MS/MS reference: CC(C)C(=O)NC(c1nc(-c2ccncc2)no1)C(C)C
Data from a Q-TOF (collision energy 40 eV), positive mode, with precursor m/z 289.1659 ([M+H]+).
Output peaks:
m/z 70.066 (33) m/z 72.082 (52) m/z 78.035 (23) m/z 105.045 (1000) m/z 120.056 (39) m/z 121.040 (262) m/z 148.051 (332) m/z 175.062 (54) m/z 176.069 (33)
